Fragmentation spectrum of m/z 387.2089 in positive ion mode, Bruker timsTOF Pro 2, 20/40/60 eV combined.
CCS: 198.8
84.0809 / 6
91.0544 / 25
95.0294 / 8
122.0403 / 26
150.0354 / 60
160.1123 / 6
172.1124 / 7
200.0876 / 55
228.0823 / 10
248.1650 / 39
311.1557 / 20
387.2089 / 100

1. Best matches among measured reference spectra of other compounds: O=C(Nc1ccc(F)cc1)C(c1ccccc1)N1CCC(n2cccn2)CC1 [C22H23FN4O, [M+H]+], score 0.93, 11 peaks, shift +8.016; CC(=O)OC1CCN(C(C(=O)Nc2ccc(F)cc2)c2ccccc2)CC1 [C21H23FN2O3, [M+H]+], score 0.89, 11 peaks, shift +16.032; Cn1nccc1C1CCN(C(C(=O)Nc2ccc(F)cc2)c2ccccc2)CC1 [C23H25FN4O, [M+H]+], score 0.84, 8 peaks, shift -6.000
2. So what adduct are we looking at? [M+H]+
3. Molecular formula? C22H27FN2O3
4. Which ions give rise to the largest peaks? 248.1650 C15H22NO2+; 200.0876 C13H11FN+; 150.0354 C8H5FNO+; 122.0403 C7H5FN+; 91.0544 C7H7+
5. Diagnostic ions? 91.0544 = benzyl/tropylium, 84.0809 = tetrahydropyridinium (piperidine type)
6. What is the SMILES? O=C(Nc1ccc(F)cc1)C(c1ccccc1)N1CCC(OCCCO)CC1
7. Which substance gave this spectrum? N-(4-fluorophenyl)-2-[4-(3-hydroxypropoxy)piperidin-1-yl]-2-phenylacetamide
